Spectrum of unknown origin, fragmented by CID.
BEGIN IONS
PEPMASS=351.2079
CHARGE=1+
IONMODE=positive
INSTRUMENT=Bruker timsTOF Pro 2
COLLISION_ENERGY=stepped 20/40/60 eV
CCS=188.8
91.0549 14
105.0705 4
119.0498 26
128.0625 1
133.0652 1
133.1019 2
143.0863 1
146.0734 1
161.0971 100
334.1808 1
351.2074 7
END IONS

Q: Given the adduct [M+H]+, what is the neutral mass? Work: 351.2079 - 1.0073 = 350.2006 Da.
Tolerance 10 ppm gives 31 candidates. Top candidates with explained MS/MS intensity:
C19H27FN2O3 +0.2 ppm, 99%
C20H31O3P -1.3 ppm, 99%
C21H31ClO2 -1.8 ppm, 99%
C22H26N2O2 +3.4 ppm, 99%
C15H23FN8O +7.8 ppm, 100%
The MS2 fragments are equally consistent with C22H26N2O2 and with C15H23FN8O; C22H26N2O2 is the formula (+3.4 ppm, RDBE 11).
Which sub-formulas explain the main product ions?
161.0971 C11H13O+, loss of C11H14N2O
119.0498 C8H7O+, loss of C14H20N2O
105.0705 C8H9+, loss of C14H18N2O2
91.0549 C7H7+, loss of C15H20N2O2; benzyl/tropylium
Q: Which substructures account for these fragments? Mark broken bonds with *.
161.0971 *Cc1cccc2c1OC(C)(C)C2
91.0549 *Cc1cccc(*)c1
Hence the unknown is N1(c2cccc(CNCc3cccc4c3OC(C)(C)C4)c2)CCCC1=O, corresponding to C22H26N2O2.
